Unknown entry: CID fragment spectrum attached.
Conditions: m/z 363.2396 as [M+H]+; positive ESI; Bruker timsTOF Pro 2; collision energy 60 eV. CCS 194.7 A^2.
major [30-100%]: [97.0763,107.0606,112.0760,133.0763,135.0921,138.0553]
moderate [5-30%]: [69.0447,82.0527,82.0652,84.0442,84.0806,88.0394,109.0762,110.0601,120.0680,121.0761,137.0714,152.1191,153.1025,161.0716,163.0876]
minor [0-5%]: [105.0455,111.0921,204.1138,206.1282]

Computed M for [M+H]+: 363.2396 - 1.0073 = 362.2323
Note: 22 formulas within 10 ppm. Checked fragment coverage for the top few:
C12H30N10OS -0.4 ppm, 85%
C19H30N4O3 +1.5 ppm, 100%
C15H26N10O +8.9 ppm, 100%
C24H30N2O -9.6 ppm, 89%
Both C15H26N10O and C19H30N4O3 rationalize the MS/MS pattern to the same extent, and the correct formula is C19H30N4O3 (+1.5 ppm, RDBE 7).
So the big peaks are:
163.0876 C9H11N2O+, loss of C10H20N2O2
138.0553 C7H8NO2+, loss of C12H23N3O
135.0921 C8H11N2+, loss of C11H20N2O3
133.0763 C8H9N2+, loss of C11H22N2O3
112.0760 C6H10NO+, loss of C13H21N3O2
107.0606 C6H7N2+, loss of C13H24N2O3
97.0763 C5H9N2+, loss of C14H22N2O3
88.0394 C3H6NO2+, loss of C16H25N3O
82.0652 C5H8N+, loss of C14H23N3O3
Pieces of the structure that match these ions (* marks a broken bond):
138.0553 *C(=O)C1CC(=O)N(CC)C1*
112.0760 *C1CC(=O)N(CC)C1*
107.0606 *C(*)c1nccn1CC
97.0763 *c1nccn1CC
What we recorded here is (2S,3S)-N-[2-(cyclopentyloxy)ethyl]-1-ethyl-2-(1-ethyl-1H-imidazol-2-yl)-5-oxopyrrolidine-3-carboxamide, with formula C19H30N4O3 and SMILES CCN1C(=O)CC(C(=O)NCCOC2CCCC2)C1c1nccn1CC.
